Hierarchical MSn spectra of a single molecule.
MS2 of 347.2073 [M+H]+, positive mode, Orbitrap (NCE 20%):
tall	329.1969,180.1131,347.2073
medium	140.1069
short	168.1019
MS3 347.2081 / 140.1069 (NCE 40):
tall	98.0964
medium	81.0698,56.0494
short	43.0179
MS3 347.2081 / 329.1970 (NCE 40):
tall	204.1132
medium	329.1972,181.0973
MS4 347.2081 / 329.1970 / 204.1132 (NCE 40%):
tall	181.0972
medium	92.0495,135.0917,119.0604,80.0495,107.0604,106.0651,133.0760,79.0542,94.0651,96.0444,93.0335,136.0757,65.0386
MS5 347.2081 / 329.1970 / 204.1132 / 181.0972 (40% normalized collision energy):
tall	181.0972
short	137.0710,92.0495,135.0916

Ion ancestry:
C18H27N4O3+, minus C10H13N3O2 gives C8H14NO+
C18H27N4O3+, minus H2O gives C18H25N4O2+, minus C7H11NO gives C11H14N3O+
Formula: C18H26N4O3
Smiles: C1CN(c2ccc(NC(=O)C3(NC(C)=O)CCCCC3)nc2)CCO1
